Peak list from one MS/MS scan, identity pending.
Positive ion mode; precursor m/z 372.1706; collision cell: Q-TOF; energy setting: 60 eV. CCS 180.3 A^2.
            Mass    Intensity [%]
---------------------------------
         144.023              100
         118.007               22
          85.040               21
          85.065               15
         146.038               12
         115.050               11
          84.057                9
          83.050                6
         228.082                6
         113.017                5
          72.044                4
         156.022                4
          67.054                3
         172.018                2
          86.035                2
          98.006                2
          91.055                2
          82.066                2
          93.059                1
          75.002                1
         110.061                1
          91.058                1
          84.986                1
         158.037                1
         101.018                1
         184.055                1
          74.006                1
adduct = [M+H]+
formula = C15H25N5O4S
smiles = CC(Sc1n[nH]c(=O)n1CC1CCCO1)C(=O)NC(=O)NC(C)(C)C
name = 3-tert-butyl-1-[2-({5-oxo-4-[(oxolan-2-yl)methyl]-4,5-dihydro-1H-1,2,4-triazol-3-yl}sulfanyl)propanoyl]urea
